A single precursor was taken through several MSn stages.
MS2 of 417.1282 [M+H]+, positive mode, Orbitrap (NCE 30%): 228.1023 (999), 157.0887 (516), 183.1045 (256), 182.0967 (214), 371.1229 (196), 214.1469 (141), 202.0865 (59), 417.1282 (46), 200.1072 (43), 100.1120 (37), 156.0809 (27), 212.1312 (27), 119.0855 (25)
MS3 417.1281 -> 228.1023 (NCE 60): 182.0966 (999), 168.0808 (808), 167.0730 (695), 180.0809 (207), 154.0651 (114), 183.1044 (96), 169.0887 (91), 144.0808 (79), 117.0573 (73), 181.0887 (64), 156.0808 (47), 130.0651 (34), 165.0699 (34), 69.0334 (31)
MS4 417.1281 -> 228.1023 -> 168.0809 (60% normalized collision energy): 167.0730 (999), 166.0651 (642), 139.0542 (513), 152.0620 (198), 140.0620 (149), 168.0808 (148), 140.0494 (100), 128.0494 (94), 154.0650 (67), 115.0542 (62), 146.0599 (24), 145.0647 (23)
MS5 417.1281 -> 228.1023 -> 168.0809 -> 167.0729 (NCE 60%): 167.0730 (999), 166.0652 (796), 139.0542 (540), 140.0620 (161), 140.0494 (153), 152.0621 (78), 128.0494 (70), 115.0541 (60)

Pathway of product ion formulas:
C21H22FN2O4S+ -(C7H8FNO2S)-> C14H14NO2+ -(C2H4O2)-> C12H10N+ -(H)-> C12H9N+
Which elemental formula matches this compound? C21H21FN2O4S
Please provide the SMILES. CN(C1CCc2c(CC(=O)O)c3ccccc3n2C1)S(=O)(=O)c1ccc(F)cc1
